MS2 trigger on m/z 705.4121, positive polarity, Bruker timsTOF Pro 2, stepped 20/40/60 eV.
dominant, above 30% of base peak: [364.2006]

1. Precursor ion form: [2M+Na]+
2. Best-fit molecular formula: C20H27N3O2
